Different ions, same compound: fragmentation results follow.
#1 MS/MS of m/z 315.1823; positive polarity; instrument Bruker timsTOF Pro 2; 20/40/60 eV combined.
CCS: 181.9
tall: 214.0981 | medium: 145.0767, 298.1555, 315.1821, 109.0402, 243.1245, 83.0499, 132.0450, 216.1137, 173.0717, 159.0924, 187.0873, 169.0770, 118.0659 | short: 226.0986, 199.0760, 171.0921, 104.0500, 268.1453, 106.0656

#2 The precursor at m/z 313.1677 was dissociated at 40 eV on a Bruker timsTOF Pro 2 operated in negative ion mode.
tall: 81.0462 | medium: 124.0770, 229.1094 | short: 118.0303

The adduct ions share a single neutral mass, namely 314.1750 from 315.1823 as [M+H]+, 314.1750 from 313.1677 as [M-H]-.
{"formula": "C17H22N4O2", "fragments": "from the [M-H]- precursor, 229.1094 C12H13N4O-, 81.0462 C4H5N2-", "smiles": "C1(n2nc(C)cc2C(=O)Nc2cccc(CN)c2)CCOCC1"}
